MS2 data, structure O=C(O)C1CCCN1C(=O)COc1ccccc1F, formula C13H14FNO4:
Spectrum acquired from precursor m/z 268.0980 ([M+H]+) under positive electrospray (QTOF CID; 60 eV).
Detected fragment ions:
70.0666 5
73.0086 2
74.0165 14
75.0243 26
77.0398 28
92.0263 2
95.0303 100
97.0455 24
112.0765 3
125.0400 5
